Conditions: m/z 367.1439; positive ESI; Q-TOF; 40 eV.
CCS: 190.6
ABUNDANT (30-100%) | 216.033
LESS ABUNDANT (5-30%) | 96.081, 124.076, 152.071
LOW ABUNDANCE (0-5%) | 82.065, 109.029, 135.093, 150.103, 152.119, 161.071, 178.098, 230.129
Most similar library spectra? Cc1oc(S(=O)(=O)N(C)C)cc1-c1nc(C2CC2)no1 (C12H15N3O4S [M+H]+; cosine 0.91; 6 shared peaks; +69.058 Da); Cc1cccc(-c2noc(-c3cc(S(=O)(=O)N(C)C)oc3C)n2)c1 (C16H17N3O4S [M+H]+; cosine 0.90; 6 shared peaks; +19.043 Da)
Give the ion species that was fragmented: [M+H]+
Neutral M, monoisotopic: 366.1362
State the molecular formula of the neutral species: C16H22N4O4S
Proposed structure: Cc1oc(S(=O)(=O)N(C)C)cc1C(=O)N1CCCC(c2ccn[nH]2)C1
